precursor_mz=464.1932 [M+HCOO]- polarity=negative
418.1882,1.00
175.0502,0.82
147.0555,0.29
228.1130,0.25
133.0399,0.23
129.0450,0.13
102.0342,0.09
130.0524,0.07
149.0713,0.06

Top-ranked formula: C23H25N5O3
Label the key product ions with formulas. 228.1130 C13H14N3O-, 175.0502 C9H7N2O2-, 149.0713 C8H9N2O-, 147.0555 C8H7N2O-, 133.0399 C7H5N2O-, 129.0450 C8H5N2-, 102.0342 C7H4N-
Best-matching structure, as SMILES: N(C(C)=O)c1ccc(NC(=O)Cn2nc(C(=O)N3CCCCC3)c3ccccc32)cc1
Proposed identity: N-(4-ACETAMIDOPHENYL)-2-[3-(PIPERIDINE-1-CARBONYL)-1H-INDAZOL-1-YL]ACETAMIDE
Which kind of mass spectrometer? Orbitrap ID-X
Collision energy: merged NCE 15/20/60
